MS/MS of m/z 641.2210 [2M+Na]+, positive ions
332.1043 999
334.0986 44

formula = C14H19N3O3S
instrument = Bruker timsTOF Pro 2
collision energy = 20 eV
ccs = 239.4
